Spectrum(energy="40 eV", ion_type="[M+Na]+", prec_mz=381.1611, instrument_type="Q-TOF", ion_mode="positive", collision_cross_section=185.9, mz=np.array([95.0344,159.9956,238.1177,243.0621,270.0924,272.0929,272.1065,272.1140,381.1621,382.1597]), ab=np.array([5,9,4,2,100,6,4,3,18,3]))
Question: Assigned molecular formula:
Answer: C20H26N2O2S
Question: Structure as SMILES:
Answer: Cc1noc(C)c1CSc1ccccc1C(=O)N1CCCCCCC1
